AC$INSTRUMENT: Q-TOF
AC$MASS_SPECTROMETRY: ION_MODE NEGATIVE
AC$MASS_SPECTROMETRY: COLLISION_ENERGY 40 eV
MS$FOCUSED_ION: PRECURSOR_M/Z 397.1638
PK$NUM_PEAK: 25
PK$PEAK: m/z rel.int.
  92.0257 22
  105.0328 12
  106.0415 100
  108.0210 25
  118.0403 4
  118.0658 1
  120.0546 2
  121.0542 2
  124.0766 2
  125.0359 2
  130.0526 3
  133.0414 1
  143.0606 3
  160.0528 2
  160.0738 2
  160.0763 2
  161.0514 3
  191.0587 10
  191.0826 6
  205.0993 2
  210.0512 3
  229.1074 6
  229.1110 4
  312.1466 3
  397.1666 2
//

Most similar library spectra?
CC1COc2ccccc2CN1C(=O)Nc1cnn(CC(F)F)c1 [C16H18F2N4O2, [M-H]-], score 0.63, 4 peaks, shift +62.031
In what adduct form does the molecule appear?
[M-H]-
Molecular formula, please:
C19H22N6O4
Fragment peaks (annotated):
191.0587 C8H7N4O2-, 108.0210 C4H2N3O-, 106.0415 C5H4N3-, 105.0328 C7H5O-, 92.0257 C4H2N3-
Unsaturation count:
12
Groups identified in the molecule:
amide, piperidine, pyrazole
Predicted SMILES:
Cc1cc(C(=O)Nc2cnn(CC3CCCCN3C(=O)c3cc(C)no3)c2)on1
